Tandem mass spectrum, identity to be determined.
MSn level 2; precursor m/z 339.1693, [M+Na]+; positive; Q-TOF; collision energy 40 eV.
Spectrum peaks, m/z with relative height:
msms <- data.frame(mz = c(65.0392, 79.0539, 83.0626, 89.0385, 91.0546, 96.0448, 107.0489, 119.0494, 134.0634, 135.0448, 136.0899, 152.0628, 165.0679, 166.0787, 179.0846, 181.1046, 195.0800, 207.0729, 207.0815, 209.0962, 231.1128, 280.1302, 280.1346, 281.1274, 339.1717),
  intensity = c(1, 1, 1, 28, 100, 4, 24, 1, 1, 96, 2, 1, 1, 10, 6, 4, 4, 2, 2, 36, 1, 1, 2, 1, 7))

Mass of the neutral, [M+Na]+ basis: 339.1693 - 22.9892 = 316.1801 Da
Taking C18H24N2O3 from the 26 candidates at 10 ppm (+4.4 ppm error, RDBE 8).
Peak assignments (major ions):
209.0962 C15H13O+, loss of C3H11N2NaO2
195.0800 C14H11O+, loss of C4H13N2NaO2
107.0489 C7H7O+, loss of C11H17N2NaO2
96.0448 C5H6NO+, loss of C13H18NNaO2
91.0546 C7H7+, loss of C11H17N2NaO3; benzyl/tropylium
89.0385 C7H5+, loss of C11H19N2NaO3
Fragment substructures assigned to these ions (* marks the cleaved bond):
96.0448 *N1CCCC(*)(O)C1
The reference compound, NC(=O)CC1(O)CCCN(C(=O)c2cccc3c2CCCC3)C1, has the formula C18H24N2O3.
